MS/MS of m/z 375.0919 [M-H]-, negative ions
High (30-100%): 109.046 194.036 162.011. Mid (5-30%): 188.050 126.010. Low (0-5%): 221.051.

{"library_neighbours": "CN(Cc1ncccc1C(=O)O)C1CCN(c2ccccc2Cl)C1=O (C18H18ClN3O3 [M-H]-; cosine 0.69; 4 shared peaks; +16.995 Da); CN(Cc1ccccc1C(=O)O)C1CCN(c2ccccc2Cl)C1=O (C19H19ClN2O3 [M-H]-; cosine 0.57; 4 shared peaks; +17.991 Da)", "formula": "C19H18ClFN2O3", "fragments": "194.036 C10H9ClNO-, 162.011 C9H5ClN-, 126.010 C6H5ClN-, 109.046 C7H6F-", "rdbe": "11", "smiles": "CN(Cc1ccc(C(=O)O)cc1F)C1CCN(c2ccccc2Cl)C1=O", "instrument": "Bruker timsTOF Pro 2", "collision_energy": "40 eV", "ccs": "191.8"}
